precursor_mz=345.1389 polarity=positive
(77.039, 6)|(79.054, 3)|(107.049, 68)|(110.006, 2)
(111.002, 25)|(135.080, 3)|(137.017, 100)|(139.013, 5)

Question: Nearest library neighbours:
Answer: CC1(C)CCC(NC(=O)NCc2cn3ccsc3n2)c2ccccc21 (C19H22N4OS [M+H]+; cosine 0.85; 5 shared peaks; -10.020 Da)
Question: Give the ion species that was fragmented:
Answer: [M+H]+
Question: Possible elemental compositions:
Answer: C17H20N4O2S (+2.7 ppm), C13H28O6S2 (-3.2 ppm), C10H23ClFN6O2P (+6.8 ppm), C11H25ClN4O4S (+9.1 ppm); 73 CHNOPSFCl formulas within 10 ppm
Question: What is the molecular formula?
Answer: C17H20N4O2S
Question: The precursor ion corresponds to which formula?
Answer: C17H21N4O2S+
Question: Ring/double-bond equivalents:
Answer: 10
Question: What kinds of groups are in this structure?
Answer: phenol; urea; benzene ring; imidazole; thiazole
Question: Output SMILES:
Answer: CC(Cc1ccc(O)cc1)N(C)C(=O)NCc1cn2ccsc2n1
Question: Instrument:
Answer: Bruker timsTOF Pro 2
Question: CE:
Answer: 60 eV
Question: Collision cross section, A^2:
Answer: 172.9
